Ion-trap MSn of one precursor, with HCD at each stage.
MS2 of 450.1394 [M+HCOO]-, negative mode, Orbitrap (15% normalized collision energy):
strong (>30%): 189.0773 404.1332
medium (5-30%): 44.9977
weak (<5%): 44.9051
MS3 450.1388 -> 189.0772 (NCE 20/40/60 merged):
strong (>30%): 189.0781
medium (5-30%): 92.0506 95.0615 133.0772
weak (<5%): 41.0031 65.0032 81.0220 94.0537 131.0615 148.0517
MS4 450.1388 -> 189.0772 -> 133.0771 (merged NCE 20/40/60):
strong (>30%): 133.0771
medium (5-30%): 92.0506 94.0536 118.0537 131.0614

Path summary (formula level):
C20H19F3N5O4- -(C11H10F3NO3)-> C9H9N4O- -(CN2O)-> C8H9N2-
- Neutral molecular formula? C19H18F3N5O2
- Putative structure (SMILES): Cc1cc(C)n(-c2ccc(=O)n(CCNC(=O)c3cccc(C(F)(F)F)c3)n2)n1
